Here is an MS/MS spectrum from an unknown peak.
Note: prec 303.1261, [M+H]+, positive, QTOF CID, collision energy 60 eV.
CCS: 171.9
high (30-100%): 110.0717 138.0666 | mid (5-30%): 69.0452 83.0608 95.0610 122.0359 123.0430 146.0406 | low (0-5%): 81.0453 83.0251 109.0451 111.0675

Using [M+H]+, the arithmetic 303.1261 - 1.0073 gives 302.1188 Da for M.
Of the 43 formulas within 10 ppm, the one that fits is C15H15FN4O2 (+3.0 ppm, RDBE 10).
Observed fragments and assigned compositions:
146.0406 C9H5FN+, loss of C6H11N3O2
138.0666 C6H8N3O+, loss of C9H8FNO
110.0717 C5H8N3+, loss of C10H8FNO2
109.0451 C7H6F+, loss of C8H10N4O2; fluorobenzyl
83.0608 C4H7N2+, loss of C11H9FN2O2
69.0452 C3H5N2+, loss of C12H11FN2O2
Each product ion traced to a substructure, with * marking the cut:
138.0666 *C(=O)Nc1cc(C)n(C)n1
110.0717 *Nc1cc(C)n(C)n1
109.0451 *Cc1cccc(F)c1*
Result: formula C15H15FN4O2, SMILES Cc1cc(NC(=O)C(=O)N2CCc3cccc(F)c32)nn1C
